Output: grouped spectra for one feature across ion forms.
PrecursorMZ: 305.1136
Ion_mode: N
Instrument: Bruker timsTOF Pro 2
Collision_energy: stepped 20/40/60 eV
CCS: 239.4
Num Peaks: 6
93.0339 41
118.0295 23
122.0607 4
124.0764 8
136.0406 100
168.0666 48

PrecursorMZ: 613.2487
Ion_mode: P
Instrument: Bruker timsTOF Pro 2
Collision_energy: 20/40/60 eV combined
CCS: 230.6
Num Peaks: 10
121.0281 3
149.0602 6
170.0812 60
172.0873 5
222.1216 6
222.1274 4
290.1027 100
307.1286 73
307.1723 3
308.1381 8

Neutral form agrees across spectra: 306.1209 from 305.1136 as [M-H]-; 306.1207 from 613.2487 as [2M+H]+.
FORMULA: C15H18N2O5
FRAGMENTS: from the [2M+H]+ precursor, 307.1286 C15H19N2O5+, 290.1027 C15H16NO5+, 170.0812 C8H12NO3+, 149.0602 C9H9O2+, 121.0281 C7H5O2+
SMILES: NC(=O)c1ccc(OCCC(=O)N2CCCC2C(=O)O)cc1
